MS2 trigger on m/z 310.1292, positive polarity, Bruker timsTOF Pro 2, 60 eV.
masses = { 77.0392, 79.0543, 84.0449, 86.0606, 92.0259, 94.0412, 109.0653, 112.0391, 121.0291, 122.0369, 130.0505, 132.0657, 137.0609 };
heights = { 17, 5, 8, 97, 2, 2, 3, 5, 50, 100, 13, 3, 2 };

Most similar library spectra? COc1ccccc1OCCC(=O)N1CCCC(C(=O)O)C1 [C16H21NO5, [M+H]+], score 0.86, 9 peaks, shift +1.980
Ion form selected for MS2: [M+H]+
Which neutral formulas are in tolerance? C13H19ClF3N3 (-0.1 ppm), C8H16F5N5O2 (-1.6 ppm), C11H15F4N5O (+2.1 ppm), C15H19NO6 (+2.2 ppm), C8H19F4N5OS (-8.8 ppm); 28 CHNOPSFCl formulas within 10 ppm
Molecular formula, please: C15H19NO6
Key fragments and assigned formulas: 130.0505 C5H8NO3+, 122.0369 C7H6O2+, 121.0291 C7H5O2+, 112.0391 C5H6NO2+, 86.0606 C4H8NO+, 84.0449 C4H6NO+, 79.0543 C6H7+, 77.0392 C6H5+
Indicative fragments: 77.0392 = phenyl
Annotated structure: C1OCCN(C(=O)CCOc2ccccc2OC)C1C(=O)O
